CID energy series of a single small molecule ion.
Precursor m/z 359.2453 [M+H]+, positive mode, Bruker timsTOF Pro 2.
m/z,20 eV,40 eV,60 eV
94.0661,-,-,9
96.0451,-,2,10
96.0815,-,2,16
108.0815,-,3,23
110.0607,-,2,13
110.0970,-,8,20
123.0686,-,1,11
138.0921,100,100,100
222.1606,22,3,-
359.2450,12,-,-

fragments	222.1606 C12H20N3O+; 138.0921 C8H12NO+; 110.0970 C7H12N+; 110.0607 C6H8NO+; 108.0815 C7H10N+; 96.0815 C6H10N+
formula	C20H30N4O2
smiles	Cc1nc(C(C)C)oc1CN1CC2CCCC2(c2nc(C(C)C)no2)C1
